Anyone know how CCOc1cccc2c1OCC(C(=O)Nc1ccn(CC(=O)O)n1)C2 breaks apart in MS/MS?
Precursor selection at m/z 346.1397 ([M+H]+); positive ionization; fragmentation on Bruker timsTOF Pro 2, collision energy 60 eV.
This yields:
major: 93.0709 [C7H9+],96.0566 [C4H6N3+],103.0556 [C8H7+],121.0656 [C8H9O+],122.0363 [C5H4N3O+],131.0503 [C9H7O+] | moderate: 77.0404 [C6H5+],91.0554 [C7H7+],102.0468 [C8H6+],107.0499 [C7H7O+],108.0561 [C5H6N3+],123.0461 [C7H7O2+],147.0447 [C9H7O2+],178.0617 [C8H8N3O2+],196.0779,236.0847 [C14H10N3O+]
